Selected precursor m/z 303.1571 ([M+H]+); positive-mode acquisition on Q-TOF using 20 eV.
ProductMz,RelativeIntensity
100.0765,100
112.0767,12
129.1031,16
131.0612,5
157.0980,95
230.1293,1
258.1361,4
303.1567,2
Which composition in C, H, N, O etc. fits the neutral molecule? C14H18N6O2
Chemical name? (2R,3S)-2-methyl-4-[(1-phenyl-1H-1,2,3,4-tetrazol-5-yl)methyl]morpholine-3-carboxamide
What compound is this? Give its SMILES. C(c1nnnn1-c1ccccc1)N1CCOC(C)C1C(N)=O
